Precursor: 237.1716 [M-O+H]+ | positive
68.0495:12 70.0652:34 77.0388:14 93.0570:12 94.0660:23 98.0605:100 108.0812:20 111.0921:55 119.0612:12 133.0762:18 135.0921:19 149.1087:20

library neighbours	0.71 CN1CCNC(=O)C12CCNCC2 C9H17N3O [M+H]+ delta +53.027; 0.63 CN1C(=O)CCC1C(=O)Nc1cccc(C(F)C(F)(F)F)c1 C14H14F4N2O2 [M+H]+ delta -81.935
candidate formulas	C9H21FN4O3 (-2.1 ppm), C12H20N4O2 (+2.4 ppm), C10H25N2O3P (-4.1 ppm), C11H25ClN2O2 (-4.8 ppm), C7H21ClN8 (+5.8 ppm); 6 CHNOPSFCl formulas within 10 ppm
formula	C12H20N4O2
fragments	111.0921 C6H11N2+, 98.0605 C5H8NO+, 94.0660 C6H8N+, 70.0652 C4H8N+, 68.0495 C4H6N+
rdbe	5
smiles	CCCNC(=O)C(C)NC(=O)c1cnn(C)c1C
instrument	Bruker timsTOF Pro 2
collision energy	60 eV
ccs	156.6
